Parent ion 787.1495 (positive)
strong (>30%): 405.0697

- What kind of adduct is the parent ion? [2M+Na]+
- Calc. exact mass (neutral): 382.0799
- what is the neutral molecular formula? C17H16F2N2O4S
- Instrument: Bruker timsTOF Pro 2
- Collision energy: 40 eV
- CCS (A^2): 256.7
